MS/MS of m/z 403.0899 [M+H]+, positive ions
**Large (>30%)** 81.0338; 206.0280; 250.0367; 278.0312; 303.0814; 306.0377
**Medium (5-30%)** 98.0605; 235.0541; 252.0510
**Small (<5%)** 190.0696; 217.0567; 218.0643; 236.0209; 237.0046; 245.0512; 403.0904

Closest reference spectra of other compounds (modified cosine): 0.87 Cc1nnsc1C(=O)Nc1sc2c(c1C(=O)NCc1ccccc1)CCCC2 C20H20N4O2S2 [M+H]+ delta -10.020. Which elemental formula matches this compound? C18H18N4O3S2. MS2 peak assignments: 306.0377 C13H12N3O2S2+, 303.0814 C15H15N2O3S+, 235.0541 C11H11N2O2S+, 218.0643 C12H12NOS+, 206.0280 C10H8NO2S+, 98.0605 C5H8NO+, 81.0338 C5H5O+. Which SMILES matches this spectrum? Cc1nnsc1C(=O)Nc1sc2c(c1C(=O)NCc1ccco1)CCCC2. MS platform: Bruker timsTOF Pro 2. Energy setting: 20 eV. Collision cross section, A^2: 275.3.
